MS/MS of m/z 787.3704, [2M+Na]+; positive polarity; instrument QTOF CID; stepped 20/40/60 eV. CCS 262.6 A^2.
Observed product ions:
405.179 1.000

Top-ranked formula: C22H26N2O4. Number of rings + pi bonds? 11.
